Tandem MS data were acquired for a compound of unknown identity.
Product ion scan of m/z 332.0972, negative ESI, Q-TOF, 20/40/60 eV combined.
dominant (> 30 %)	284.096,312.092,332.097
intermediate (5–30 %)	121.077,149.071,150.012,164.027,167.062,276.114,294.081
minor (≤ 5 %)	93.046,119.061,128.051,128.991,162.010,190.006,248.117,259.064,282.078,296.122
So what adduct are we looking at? [M-H]-
What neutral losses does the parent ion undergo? FH (hydrogen fluoride) to 312.092
Deduce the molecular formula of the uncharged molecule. C17H17ClFN3O
Give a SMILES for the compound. O=C(NC1CC1c1c(F)cccc1Cl)c1[nH]nc2c1CCCC2
